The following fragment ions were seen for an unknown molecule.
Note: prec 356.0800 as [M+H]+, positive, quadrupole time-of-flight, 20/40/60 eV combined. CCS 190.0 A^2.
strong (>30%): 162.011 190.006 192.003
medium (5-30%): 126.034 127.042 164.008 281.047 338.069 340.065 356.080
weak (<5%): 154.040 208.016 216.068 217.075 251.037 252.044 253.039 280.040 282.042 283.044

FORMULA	C18H14ClN3O3
SMILES	NC(=O)COc1ccc(NC(=O)c2cc(Cl)cc3cccnc23)cc1
